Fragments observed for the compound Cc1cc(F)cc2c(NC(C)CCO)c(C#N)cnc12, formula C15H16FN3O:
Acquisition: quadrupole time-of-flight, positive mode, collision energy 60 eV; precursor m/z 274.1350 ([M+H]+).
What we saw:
134.040[38%]; 148.056[100%]; 160.044[91%]; 161.051[51%]; 187.055[72%]
200.062[62%] = C11H7FN3+; 201.070[85%]; 202.078[93%] = C11H9FN3+
